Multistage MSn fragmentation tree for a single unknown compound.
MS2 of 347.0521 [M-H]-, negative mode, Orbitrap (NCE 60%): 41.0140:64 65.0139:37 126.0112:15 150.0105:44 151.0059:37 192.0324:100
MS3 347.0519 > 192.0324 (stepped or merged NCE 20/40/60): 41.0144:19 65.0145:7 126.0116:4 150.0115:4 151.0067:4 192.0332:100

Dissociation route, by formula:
C16H10ClF2N4O- -(C7H3F2NO)-> C9H7ClN3-
Elemental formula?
C16H11ClF2N4O
Molecular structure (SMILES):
N(C(=O)c1nc(C)n(-c2cccc(Cl)c2)n1)c1cc(F)cc(F)c1
